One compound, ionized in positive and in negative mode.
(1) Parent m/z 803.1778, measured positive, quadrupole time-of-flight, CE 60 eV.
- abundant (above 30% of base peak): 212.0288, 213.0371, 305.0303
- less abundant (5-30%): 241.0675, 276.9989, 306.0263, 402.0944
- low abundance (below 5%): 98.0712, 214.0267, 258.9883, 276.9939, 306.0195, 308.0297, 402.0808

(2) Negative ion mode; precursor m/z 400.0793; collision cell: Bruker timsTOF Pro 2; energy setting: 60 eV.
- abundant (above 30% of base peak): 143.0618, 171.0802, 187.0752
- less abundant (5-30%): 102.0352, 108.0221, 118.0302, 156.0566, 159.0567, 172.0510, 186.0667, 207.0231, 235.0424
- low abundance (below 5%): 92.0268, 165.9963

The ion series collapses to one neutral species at 401.0853 from 803.1778 as [2M+H]+, 401.0866 from 400.0793 as [M-H]-.
- What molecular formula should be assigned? C19H19N3O3S2
- Which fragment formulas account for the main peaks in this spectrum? from the [2M+H]+ precursor, 276.9989 C13H9O3S2+; 258.9883 C13H7O2S2+; 213.0371 C13H9OS+; 212.0288 C11H6N3S+; 98.0712 C4H8N3+
- Molecular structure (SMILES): CCS(=O)(=O)c1ccc(Sc2ccccc2C(=O)Nc2cnn(C)c2)cc1
- Which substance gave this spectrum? 2-{[4-(ethanesulfonyl)phenyl]sulfanyl}-N-(1-methyl-1H-pyrazol-4-yl)benzamide
